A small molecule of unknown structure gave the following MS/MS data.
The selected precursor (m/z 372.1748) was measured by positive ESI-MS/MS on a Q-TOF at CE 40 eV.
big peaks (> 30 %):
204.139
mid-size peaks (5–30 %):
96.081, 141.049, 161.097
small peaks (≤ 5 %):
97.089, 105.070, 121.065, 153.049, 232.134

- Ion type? [M+H]+
- So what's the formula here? C20H25N3O2S
- Substructures: amide, tertiary amine, benzene ring, piperidine, thiazole
- SMILES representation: Cc1ccc(OC2CCN(CC(=O)Nc3nc4c(s3)CCC4)CC2)cc1
